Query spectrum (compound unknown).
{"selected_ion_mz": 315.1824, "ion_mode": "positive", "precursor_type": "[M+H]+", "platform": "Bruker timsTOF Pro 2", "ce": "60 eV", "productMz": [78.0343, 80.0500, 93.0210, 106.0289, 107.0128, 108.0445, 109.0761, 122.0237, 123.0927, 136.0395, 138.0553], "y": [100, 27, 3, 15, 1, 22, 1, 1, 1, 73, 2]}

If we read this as [M+H]+, the neutral should be 315.1824 - 1.0073 = 314.1751 Da.
Mass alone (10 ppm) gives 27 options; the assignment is C17H22N4O2, error +2.7 ppm, RDBE 9.
MS2 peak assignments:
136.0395 C7H6NO2+, loss of C10H17N3
108.0445 C6H6NO+, loss of C11H17N3O
106.0289 C6H4NO+, loss of C11H19N3O
80.0500 C5H6N+, loss of C12H17N3O2
78.0343 C5H4N+, loss of C12H19N3O2
Fragment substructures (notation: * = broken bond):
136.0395 *C(=O)c1cccnc1OC
108.0445 *c1cccnc1OC
106.0289 *c1cccnc1OC
78.0343 *c1cccnc1*
The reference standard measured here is 3-[4-(1-ethyl-1H-pyrazol-4-yl)piperidine-1-carbonyl]-2-methoxypyridine, C17H22N4O2, CCn1cc(C2CCN(C(=O)c3cccnc3OC)CC2)cn1.
